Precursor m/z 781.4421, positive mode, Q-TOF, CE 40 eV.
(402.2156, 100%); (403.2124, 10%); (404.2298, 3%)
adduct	[2M+Na]+
neutral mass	379.2260
formula	C23H29N3O2
fragments	402.2156 C23H29N3NaO2+
